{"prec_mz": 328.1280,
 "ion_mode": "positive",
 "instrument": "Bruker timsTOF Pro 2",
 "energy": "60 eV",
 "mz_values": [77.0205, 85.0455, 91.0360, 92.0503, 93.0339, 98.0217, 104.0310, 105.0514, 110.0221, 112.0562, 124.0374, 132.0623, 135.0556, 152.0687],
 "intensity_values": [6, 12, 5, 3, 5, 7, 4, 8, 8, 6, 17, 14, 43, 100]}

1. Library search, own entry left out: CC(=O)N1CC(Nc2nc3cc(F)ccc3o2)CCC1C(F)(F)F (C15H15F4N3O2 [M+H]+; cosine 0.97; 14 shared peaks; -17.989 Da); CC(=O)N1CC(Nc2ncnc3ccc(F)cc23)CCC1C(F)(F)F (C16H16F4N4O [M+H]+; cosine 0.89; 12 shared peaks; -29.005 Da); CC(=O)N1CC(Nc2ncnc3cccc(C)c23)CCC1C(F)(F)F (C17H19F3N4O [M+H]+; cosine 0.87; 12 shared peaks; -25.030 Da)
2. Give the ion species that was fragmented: [M+H]+
3. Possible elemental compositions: C11H18N7O3P (-0.5 ppm), C9H18F5N3O4 (-3.1 ppm), C15H16F3N3O2 (+3.9 ppm), C9H19ClFN7O3 (-4.5 ppm), C9H18FN5O7 (+5.2 ppm); 51 CHNOPSFCl formulas within 10 ppm
4. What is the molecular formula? C15H16F3N3O2
5. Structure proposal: CC(=O)N1CC(Nc2nc3ccccc3o2)CCC1C(F)(F)F
